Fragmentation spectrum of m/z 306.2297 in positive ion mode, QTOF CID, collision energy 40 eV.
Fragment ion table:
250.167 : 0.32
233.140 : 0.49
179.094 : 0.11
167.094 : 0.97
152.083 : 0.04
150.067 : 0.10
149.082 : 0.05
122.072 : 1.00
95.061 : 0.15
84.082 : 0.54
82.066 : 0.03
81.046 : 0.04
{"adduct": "[M+H]+", "formula": "C16H27N5O", "smiles": "CNc1nc(C)cc(C(=O)NC2CCN(C(C)(C)C)CC2)n1"}
